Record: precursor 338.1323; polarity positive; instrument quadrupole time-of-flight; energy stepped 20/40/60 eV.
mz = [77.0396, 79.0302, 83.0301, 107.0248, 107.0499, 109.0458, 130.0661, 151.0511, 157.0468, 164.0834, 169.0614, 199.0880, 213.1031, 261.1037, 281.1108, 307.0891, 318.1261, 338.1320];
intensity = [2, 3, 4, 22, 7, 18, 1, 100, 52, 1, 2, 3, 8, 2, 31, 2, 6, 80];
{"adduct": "[M+H]+", "neutral_mass": "337.1238", "formula": "C16H17F2N3O3", "fragments": "318.1261 C16H17FN3O3+; 157.0468 C8H7F2O+", "smiles": "CN(Cc1cccc(OC(F)F)c1)C(=O)c1cn2c(n1)COCC2"}
